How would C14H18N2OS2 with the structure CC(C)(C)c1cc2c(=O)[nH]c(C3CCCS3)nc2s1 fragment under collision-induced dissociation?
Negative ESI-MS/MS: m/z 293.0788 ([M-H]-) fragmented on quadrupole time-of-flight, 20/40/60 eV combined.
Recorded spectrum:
| mass | I |
| --- | --- |
| 293.080 | 100 |
| 277.048 | 3 |
| 265.048 | 3 |
| 259.093 | 21 |
| 252.040 | 3 |
| 247.092 | 14 |
| 244.067 | 8 |
| 243.060 | 13 |
| 237.016 | 3 |
| 233.075 | 5 |
| 231.060 | 20 |
| 217.045 | 6 |
